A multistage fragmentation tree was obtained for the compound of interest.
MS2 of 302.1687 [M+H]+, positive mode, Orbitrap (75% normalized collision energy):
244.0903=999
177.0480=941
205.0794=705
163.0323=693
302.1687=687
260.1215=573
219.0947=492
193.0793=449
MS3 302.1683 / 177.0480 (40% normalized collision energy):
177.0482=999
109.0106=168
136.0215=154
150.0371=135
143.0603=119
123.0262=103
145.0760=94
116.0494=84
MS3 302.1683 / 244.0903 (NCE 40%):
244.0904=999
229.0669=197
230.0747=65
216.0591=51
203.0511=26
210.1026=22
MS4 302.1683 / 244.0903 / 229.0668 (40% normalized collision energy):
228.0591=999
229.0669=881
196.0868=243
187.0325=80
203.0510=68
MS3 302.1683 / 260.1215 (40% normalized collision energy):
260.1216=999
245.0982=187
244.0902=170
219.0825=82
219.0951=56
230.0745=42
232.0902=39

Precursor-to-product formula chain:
C17H24N3S+, minus C8H15N gives C9H9N2S+
C17H24N3S+, minus C4H10 gives C13H14N3S+, minus CH3 gives C12H11N3S+
C17H24N3S+, minus C3H6 gives C14H18N3S+
1. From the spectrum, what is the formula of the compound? C17H23N3S
2. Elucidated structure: Cc1nc(N2CCCCC2)c2c3c(sc2n1)CC(C)CC3
